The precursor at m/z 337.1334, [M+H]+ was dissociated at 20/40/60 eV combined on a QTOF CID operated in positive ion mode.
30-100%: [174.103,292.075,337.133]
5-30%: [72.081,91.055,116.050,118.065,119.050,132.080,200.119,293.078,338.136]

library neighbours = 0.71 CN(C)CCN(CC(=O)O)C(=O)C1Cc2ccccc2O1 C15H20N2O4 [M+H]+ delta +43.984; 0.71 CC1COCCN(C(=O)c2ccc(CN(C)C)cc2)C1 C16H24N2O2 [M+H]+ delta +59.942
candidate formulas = C11H23ClF2N2O5 (-0.7 ppm), C15H20N4O3S (+1.5 ppm), C10H15F3N8O2 (-2.6 ppm); 66 CHNOPSFCl formulas within 10 ppm
formula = C15H20N4O3S
smiles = Cc1ccccc1-c1nnc(S(=O)(=O)C(C)C(=O)N(C)C)n1C
